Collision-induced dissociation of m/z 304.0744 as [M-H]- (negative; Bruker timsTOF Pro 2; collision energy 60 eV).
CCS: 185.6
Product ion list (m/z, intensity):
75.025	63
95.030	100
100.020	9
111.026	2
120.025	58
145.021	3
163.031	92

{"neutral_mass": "305.0812", "precursor_ion": "C14H11FN3O4-", "fragments": "163.031 C8H4FN2O-; 95.030 C6H4F-", "formula": "C14H12FN3O4", "rdbe": "10", "groups": "carboxylic acid; amide; benzene ring; aryl fluoride", "smiles": "c1ccc(F)cc1-c1nc(C(=O)NC2CC(C(=O)O)C2)no1"}
